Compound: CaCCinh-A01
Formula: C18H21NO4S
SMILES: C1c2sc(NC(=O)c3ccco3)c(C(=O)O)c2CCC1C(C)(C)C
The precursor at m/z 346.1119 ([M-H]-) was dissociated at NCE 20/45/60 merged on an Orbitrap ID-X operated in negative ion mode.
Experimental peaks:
m/z 346.1095; 100 C18H20NO4S- | 67.0184; 37 C4H3O- | 302.1205; 24 C17H20NO2S- | 207.1079; 5 | 111.0083; 5 | 49.0079; 4 C4H- | 150.0015; 4 C7H4NOS- | 218.0273; 4 C11H8NO2S- | 41.0029; 3 | 206.1002; 3 C12H16NS- | 234.0951; 3 C13H16NOS- | 149.0300; 2 C8H7NS-.
